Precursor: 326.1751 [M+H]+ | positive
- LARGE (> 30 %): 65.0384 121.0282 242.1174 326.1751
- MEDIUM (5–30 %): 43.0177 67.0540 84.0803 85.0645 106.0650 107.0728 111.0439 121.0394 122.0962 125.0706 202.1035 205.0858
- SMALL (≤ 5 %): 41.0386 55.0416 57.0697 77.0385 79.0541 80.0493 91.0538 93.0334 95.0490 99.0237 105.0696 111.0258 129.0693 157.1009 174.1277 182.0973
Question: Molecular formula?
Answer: C20H23NO3
Question: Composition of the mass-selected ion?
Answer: C20H24NO3+
Question: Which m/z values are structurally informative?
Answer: 57.0697 = butyl cation
Question: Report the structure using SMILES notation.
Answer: c1cc(C(=O)Nc2c(C)cccc2C)ccc1OCC1CCCO1
Question: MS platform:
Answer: Orbitrap ID-X, MSn scans merged into one pseudo-MS2
Question: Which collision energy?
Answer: merged NCE 20/40/45/60
